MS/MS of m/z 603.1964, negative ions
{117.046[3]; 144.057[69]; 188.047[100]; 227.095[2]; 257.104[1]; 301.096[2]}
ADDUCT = [2M-H]-
NEUTRAL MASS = 302.1015
FORMULA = C14H14N4O4
SMILES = O=C(O)C1COCCN1C(=O)c1ccc(-n2cncn2)cc1
INSTRUMENT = Bruker timsTOF Pro 2
COLLISION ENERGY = 60 eV
CCS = 231.6
